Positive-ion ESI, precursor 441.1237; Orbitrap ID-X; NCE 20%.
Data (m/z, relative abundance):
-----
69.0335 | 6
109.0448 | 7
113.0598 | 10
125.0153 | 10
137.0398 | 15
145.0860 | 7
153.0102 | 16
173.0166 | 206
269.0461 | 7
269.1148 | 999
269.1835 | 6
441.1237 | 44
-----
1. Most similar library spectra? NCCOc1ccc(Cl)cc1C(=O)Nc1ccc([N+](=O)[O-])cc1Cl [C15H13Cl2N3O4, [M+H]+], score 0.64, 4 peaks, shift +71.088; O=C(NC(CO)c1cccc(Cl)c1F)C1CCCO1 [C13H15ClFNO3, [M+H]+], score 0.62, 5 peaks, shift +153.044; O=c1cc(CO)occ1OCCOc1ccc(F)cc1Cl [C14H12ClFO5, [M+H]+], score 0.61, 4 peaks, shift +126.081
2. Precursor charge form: [M+H]+
3. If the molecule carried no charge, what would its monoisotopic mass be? 440.1164
4. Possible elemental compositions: C21H18ClFN6O2 (+0.1 ppm), C15H25ClF4N2O4S (+1.0 ppm), C16H27Cl2N4O4P (+3.9 ppm); 144 CHNOPSFCl formulas within 5 ppm
5. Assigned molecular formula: C21H18ClFN6O2
6. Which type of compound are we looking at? Pyrimidines and pyrimidine derivatives
7. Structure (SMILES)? Cn1nccc1Nc1nccc(-c2ccn(C(CO)c3ccc(Cl)c(F)c3)c(=O)c2)n1
8. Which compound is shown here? Ravoxertinib
